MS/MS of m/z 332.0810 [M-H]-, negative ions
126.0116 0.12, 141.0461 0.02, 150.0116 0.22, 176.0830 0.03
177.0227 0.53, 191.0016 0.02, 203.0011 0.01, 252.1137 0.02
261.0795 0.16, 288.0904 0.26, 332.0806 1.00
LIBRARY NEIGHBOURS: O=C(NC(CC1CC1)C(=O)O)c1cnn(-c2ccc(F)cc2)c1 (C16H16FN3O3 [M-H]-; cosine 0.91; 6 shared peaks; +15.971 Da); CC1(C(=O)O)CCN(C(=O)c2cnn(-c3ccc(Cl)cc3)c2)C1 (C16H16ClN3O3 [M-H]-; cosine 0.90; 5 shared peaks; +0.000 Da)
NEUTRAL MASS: 333.0880
CANDIDATE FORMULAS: C9H15F4N5O2S (+0.1 ppm), C16H16ClN3O3 (+0.8 ppm), C14H12FN5O4 (+2.8 ppm); 72 CHNOPSFCl formulas within 10 ppm
FORMULA: C16H16ClN3O3
FRAGMENTS: 288.0904 C15H15ClN3O-; 177.0227 C9H6ClN2-
SMILES: C1(C(C)(NC(=O)c2cnn(-c3cccc(Cl)c3)c2)C(=O)O)CC1
INSTRUMENT: Bruker timsTOF Pro 2
COLLISION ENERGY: stepped 20/40/60 eV
CCS: 186.4
